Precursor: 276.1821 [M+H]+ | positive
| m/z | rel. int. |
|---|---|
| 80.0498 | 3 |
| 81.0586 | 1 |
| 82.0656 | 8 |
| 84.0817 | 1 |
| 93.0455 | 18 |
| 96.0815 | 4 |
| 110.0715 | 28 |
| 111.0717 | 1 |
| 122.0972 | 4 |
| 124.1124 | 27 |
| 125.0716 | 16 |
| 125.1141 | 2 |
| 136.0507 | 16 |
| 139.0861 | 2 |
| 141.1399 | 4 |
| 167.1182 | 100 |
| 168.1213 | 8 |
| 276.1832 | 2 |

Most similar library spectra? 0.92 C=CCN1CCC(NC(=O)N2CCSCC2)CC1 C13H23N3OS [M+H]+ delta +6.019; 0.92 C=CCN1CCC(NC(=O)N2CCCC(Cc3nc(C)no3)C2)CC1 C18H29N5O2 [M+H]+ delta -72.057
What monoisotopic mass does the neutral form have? 275.1746
Formula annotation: C14H21N5O
Note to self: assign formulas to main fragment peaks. 167.1182 C9H15N2O+; 136.0507 C6H6N3O+; 125.0716 C6H9N2O+; 124.1124 C8H14N+; 122.0972 C8H12N+; 110.0715 C5H8N3+; 93.0455 C5H5N2+; 82.0656 C5H8N+
In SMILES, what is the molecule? C=CCN1CCC(NC(=O)Nc2ccnc(C)n2)CC1
Instrument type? Bruker timsTOF Pro 2
Collision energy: stepped 20/40/60 eV
CCS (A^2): 262.3
